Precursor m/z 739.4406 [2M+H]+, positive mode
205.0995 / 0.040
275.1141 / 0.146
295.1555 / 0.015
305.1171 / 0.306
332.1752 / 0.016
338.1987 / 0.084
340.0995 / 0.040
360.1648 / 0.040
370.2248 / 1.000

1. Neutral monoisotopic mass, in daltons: 369.2165
2. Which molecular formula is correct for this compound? C20H27N5O2
3. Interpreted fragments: 370.2248 C20H28N5O2+, 338.1987 C19H24N5O+
4. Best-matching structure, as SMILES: COCc1cccc(CNC2CCN(c3nc(C(N)=O)nc(C)c3C)C2)c1
5. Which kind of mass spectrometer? Bruker timsTOF Pro 2
6. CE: stepped 20/40/60 eV
7. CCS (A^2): 263.5
